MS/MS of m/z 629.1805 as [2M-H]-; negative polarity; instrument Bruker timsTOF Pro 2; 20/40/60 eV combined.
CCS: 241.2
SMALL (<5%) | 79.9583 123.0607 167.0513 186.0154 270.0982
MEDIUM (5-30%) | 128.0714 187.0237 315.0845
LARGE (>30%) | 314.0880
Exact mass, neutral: 315.0941
Report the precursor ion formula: C28H35F2N2O8S2-
Main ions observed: 187.0237 C8H8FO2S-; 128.0714 C6H10NO2-
Propose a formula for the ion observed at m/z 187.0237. C8H8FO2S-
From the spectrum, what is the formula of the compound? C14H18FNO4S
Unsaturation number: 6
Functional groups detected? carboxylic acid, sulfonamide, benzene ring, aryl fluoride
Structure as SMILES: Cc1ccc(CS(=O)(=O)N(CC(=O)O)C2CCC2)cc1F
Identity: 2-[N-cyclobutyl(3-fluoro-4-methylphenyl)methanesulfonamido]acetic acid
